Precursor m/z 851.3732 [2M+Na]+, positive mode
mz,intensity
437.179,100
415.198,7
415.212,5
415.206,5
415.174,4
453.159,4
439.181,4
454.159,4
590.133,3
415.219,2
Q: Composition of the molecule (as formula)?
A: C21H26N4O5
Q: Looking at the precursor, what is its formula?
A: C42H52N8NaO10+
Q: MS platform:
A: Bruker timsTOF Pro 2
Q: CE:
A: 20 eV
Q: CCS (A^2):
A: 273.4
